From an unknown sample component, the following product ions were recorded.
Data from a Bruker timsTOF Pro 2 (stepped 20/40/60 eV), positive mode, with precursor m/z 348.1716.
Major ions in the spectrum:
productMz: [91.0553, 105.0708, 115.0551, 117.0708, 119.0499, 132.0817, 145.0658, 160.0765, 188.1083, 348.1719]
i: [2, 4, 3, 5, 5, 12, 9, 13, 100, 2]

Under [M+H]+, neutral M equals 348.1716 - 1.0073 = 347.1643 Da.
10 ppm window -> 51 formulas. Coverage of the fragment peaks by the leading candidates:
C18H22FN3O3 -0.6 ppm, 100%
C19H26NO3P -2.0 ppm, 100%
C20H26ClNO2 -2.5 ppm, 100%
C21H21N3O2 +2.7 ppm, 100%
Tied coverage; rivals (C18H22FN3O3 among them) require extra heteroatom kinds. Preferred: C21H21N3O2, +2.7 ppm, RDBE 13.
Can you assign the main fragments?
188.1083 C12H14NO+, loss of C9H8N2O
160.0765 C10H10NO+, loss of C11H12N2O
145.0658 C10H9O+, loss of C11H13N3O
132.0817 C9H10N+, loss of C12H12N2O2
119.0499 C8H7O+, loss of C13H15N3O
Confirmed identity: 1'-{[3-(4-methylphenyl)-1,2,4-oxadiazol-5-yl]methyl}-3H-spiro[2-benzofuran-1,3'-pyrrolidine], C21H21N3O2, n1c(-c2ccc(C)cc2)noc1CN1CCC2(C1)OCc1ccccc12
Because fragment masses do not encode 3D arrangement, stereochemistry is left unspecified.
